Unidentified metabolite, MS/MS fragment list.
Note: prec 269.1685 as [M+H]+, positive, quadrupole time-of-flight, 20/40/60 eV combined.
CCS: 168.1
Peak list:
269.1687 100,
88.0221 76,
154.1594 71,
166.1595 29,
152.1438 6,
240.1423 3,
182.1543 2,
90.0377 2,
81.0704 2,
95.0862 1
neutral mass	268.1609
precursor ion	C14H25N2OS+
fragments	240.1423 C13H22NOS+, 166.1595 C11H20N+, 154.1594 C10H20N+, 152.1438 C10H18N+, 88.0221 C3H6NS+
formula	C14H24N2OS
rdbe	4
groups	amide; secondary amine; thioether; piperidine
smiles	O=C(C1CSCN1)N1CCC2(CCCCC2)CC1
